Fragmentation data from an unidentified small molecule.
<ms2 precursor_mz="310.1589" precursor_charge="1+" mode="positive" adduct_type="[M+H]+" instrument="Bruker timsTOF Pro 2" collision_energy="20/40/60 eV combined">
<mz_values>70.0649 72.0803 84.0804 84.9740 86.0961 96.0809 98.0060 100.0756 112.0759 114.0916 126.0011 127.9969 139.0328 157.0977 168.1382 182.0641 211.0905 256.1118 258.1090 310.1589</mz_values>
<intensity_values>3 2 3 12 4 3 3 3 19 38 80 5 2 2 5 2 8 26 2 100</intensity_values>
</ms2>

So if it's [M+H]+, the molecule itself is 310.1589 - 1.0073 = 309.1516 Da.
Filtering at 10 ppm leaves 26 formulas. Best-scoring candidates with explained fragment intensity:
C15H23N3O2S +1.7 ppm, 87%
C12H24FN3O3S -2.0 ppm, 34%
C14H25ClFNO3 +3.0 ppm, 47%
C13H25FNO4P +3.6 ppm, 43%
C8H20FN9OS +6.7 ppm, 74%
Record: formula C15H23N3O2S; mass accuracy +1.7 ppm; RDBE 6; chosen by fragment support.
Product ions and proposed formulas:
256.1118 C11H18N3O2S+, loss of C4H6
211.0905 C10H15N2OS+, loss of C5H9NO
126.0011 C5H4NOS+, loss of C10H20N2O
114.0916 C6H12NO+, loss of C9H12N2OS
112.0759 C6H10NO+, loss of C9H14N2OS
Fragmentation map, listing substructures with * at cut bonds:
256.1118 *N(CC1CN(C)CCO1)C(=O)c1csnc1C
211.0905 *CN(CC1CC1)C(=O)c1csnc1C
126.0011 *C(=O)c1csnc1C
114.0916 *CC1CN(C)CCO1
Everything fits Cc1nscc1C(=O)N(CC1CC1)CC1CN(C)CCO1, a C15H23N3O2S molecule.
